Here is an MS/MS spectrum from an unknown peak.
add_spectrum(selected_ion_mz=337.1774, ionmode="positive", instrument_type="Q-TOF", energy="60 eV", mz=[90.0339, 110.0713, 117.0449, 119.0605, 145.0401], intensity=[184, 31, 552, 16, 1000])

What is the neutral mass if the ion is [M+H]+? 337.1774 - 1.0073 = 336.1701 Da.
A 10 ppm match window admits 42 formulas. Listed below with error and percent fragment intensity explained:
C18H20N6O +0.8 ppm, 100%
C15H21FN6O2 -2.6 ppm, 100%
C16H25N4O2P -4.1 ppm, 100%
C17H24N2O5 +4.8 ppm, 100%
Spectrum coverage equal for C18H20N6O and C17H24N2O5. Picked C18H20N6O, +0.8 ppm, RDBE 12.
Formulas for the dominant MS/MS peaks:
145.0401 C8H5N2O+, loss of C10H16N4
117.0449 C7H5N2+, loss of C11H16N4O
110.0713 C5H8N3+, loss of C13H13N3O
90.0339 C6H4N+, loss of C12H17N5O
Fragment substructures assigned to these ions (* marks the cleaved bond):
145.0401 *C(=O)c1cn2ccccc2n1
117.0449 *c1cn2ccccc2n1
110.0713 *Nc1ccc(C)nn1
The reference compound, Cc1ccc(NC2CCN(C(=O)c3cn4ccccc4n3)CC2)nn1, has the formula C18H20N6O.
